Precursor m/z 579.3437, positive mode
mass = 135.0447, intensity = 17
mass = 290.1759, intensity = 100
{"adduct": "[2M+H]+", "formula": "C17H23NO3", "fragments": "290.1759 C17H24NO3+; 135.0447 C8H7O2+", "groups": "amide, alcohol, benzene ring, piperidine", "smiles": "O=C(c1cccc(CO)c1)N1CCC(C2CCCO2)CC1", "name": "{3-[4-(oxolan-2-yl)piperidine-1-carbonyl]phenyl}methanol", "instrument": "Bruker timsTOF Pro 2", "collision_energy": "40 eV", "ccs": "230.9"}
